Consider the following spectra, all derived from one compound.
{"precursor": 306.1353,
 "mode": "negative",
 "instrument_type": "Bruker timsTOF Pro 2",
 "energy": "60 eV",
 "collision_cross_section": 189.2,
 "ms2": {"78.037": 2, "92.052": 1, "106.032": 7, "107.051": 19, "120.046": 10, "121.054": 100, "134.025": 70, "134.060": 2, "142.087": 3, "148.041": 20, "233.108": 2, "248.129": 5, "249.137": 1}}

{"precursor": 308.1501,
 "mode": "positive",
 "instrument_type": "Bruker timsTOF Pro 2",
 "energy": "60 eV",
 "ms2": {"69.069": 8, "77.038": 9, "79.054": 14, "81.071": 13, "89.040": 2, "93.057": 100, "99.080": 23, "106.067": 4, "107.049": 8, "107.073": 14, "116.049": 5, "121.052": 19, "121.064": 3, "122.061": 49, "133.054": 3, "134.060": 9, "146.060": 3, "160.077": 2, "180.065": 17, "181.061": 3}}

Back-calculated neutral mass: 307.1426 from 306.1353 as [M-H]-; 307.1428 from 308.1501 as [M+H]+.
Assigned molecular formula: C16H21NO5
Can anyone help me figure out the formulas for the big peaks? from the [M-H]- precursor, 148.041 C8H6NO2-, 134.025 C7H4NO2-, 121.054 C7H7NO-, 120.046 C7H6NO-, 107.051 C7H7O-
Structure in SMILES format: Cc1cc(OCC(=O)O)ccc1NC(=O)C1(C)CCCOC1
